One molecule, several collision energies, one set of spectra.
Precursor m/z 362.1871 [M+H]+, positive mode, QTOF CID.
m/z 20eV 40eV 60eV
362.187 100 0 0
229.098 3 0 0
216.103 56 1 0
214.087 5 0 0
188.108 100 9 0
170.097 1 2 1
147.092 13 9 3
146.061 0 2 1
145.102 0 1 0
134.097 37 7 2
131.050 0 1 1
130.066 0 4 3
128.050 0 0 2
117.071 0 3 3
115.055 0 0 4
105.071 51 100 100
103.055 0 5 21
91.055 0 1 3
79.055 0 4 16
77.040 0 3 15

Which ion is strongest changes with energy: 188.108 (C12H14NO+) at the low end, 105.071 (C8H9+) at the high end.
Question: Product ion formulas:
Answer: 188.108 C12H14NO+, 147.092 C9H11N2+, 134.097 C9H12N+, 105.071 C8H9+, 103.055 C8H7+, 79.055 C6H7+, 77.040 C6H5+
Question: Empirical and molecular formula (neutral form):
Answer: C22H23N3O2
Question: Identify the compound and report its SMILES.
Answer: CCc1ccc(-c2noc(C3CC(=O)N(CCc4ccccc4)C3)n2)cc1
